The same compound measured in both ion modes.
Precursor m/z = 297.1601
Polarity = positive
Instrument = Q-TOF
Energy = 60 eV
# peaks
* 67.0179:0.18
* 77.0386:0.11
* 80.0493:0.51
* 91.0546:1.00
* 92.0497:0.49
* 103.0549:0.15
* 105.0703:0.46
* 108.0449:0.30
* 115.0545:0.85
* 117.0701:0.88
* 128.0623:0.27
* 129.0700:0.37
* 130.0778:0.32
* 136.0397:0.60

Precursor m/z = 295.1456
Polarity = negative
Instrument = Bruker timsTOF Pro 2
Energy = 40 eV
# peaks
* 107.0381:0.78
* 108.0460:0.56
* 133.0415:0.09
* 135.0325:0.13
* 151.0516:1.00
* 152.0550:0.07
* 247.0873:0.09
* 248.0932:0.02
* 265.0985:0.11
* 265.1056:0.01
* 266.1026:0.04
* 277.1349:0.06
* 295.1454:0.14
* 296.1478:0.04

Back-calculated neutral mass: 314.1634 from 297.1601 as [M+H-H2O]+; 314.1634 from 295.1456 as [M-H-H2O]-.
Formula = C18H22N2O3
Fragments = from the [M-H-H2O]- precursor, 265.0985 C16H13N2O2-; 151.0516 C7H7N2O2-; 135.0325 C7H5NO2-; 108.0460 C6H6NO-; 107.0381 C6H5NO-
Smiles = Cc1cc(C(=O)N2CCC(Oc3ccc(C)c(C)c3)CC2)on1
